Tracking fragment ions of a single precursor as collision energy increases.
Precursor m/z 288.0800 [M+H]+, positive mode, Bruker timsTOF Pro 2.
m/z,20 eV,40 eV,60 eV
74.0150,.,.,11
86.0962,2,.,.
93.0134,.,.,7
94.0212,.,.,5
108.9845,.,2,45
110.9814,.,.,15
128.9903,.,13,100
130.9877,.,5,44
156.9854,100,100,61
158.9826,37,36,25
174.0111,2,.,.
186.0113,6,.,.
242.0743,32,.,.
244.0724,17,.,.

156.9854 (C7H3ClFO+) rules the low-energy spectrum, and 128.9903 (C6H3ClF+) rules the high-energy one.
{"fragments": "242.0743 C12H14ClFNO+, 156.9854 C7H3ClFO+, 128.9903 C6H3ClF+, 108.9845 C6H2Cl+, 74.0150 C6H2+", "formula": "C13H15ClFNO3", "smiles": "c1(F)cccc(Cl)c1C(=O)NC(CC(C)C)C(=O)O", "name": "(2R)-2-[(2-chloro-6-fluorophenyl)formamido]-4-methylpentanoic acid"}
